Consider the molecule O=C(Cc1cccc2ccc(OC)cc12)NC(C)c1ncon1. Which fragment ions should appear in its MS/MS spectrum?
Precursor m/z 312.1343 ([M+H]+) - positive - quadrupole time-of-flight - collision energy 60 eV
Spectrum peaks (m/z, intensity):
128.0623 -> 100 C10H8+
171.0811 -> 50 C12H11O+
156.0574 -> 26
141.0699 -> 8 C11H9+
115.0541 -> 7 C9H7+
127.0545 -> 3 C10H7+
Collision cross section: 168.5
